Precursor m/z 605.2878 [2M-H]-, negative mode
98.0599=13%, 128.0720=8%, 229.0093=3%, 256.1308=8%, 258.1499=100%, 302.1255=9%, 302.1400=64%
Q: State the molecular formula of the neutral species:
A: C17H21NO4
Q: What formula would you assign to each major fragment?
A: 302.1400 C17H20NO4-, 258.1499 C16H20NO2-, 128.0720 C6H10NO2-, 98.0599 C5H8NO-
Q: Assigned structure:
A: O=C(C1CCOC1)N1CCC(C(=O)O)(c2ccccc2)CC1
Q: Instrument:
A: Bruker timsTOF Pro 2
Q: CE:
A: stepped 20/40/60 eV
Q: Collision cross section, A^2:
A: 263.8
